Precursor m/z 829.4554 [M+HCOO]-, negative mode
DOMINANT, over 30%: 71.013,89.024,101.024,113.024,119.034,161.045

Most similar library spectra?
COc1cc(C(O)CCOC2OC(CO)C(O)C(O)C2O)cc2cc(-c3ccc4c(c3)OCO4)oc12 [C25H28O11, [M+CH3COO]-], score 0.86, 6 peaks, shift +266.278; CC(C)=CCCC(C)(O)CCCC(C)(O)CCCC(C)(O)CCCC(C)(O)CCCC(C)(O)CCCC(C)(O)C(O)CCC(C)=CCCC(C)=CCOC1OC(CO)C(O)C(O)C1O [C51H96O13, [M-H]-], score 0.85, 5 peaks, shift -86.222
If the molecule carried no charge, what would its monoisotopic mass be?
784.4609
What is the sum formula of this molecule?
C41H68O14
Into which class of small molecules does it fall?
Steroidal glycosides
SMILES:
CC(C)(O)C1CCC(C)(C2C(O)CC3(C)C4CC(OC5OC(CO)C(O)C(O)C5O)C5C(C)(C)C(OC6OCC(O)C(O)C6O)CCC56CC46CCC23C)O1
Title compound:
Astragaloside IV
Taxonomic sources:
Astragalus mongholicus, Astragalus membranaceus and 28 more
Which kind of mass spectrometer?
Orbitrap ID-X
Energy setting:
NCE 30%
